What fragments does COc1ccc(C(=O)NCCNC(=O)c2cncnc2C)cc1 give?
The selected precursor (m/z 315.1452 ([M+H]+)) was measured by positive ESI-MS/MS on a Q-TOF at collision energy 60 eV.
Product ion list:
77.0389,1.00 [C6H5+]
92.0258,0.56 [C4H2N3+]
135.0448,0.51 [C8H7O2+]
107.0496,0.37 [C7H7O+]
79.0550,0.06 [C6H7+]
63.0227,0.03 [C5H3+]
